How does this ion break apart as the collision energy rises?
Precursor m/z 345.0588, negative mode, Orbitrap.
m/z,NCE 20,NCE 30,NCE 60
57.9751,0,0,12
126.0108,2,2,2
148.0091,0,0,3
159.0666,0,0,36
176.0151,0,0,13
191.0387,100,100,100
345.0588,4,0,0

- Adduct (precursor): [M-H]-
- Annotate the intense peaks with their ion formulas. 159.0666 C8H7N4-
- Empirical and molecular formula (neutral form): C14H14N6OS2
- Putative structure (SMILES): CC(=O)Nc1nc(CSc2nnc(-c3ccncc3)n2C)cs1
